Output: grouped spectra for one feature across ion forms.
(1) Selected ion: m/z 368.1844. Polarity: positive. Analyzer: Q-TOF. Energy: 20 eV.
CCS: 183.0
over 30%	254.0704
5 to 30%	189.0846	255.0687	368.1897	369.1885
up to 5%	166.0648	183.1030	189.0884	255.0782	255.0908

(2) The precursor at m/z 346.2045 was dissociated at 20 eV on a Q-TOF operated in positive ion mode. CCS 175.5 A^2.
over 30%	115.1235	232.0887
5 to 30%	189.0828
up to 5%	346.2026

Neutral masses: 345.1952 from 368.1844 as [M+Na]+, 345.1972 from 346.2045 as [M+H]+.
Predicted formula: C18H24FN5O
MS2 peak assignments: from the [M+H]+ precursor, 232.0887 C12H11FN3O+, 189.0828 C11H10FN2+, 115.1235 C6H15N2+
Canonical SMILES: CN1CCCN(C(=O)NC(c2ccccc2F)c2nccn2C)CC1
Name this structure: N-[(2-fluorophenyl)(1-methyl-1H-imidazol-2-yl)methyl]-4-methyl-1,4-diazepane-1-carboxamide
